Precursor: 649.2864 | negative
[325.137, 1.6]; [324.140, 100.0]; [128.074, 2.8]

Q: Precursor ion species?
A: [2M-H]-
Q: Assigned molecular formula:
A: C15H23N3O3S
Q: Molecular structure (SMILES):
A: CC(C)(C)c1csc(CNC(=O)N2CCC(C(=O)O)CC2)n1
Q: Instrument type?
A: Bruker timsTOF Pro 2
Q: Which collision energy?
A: 20 eV
Q: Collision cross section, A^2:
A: 256.9
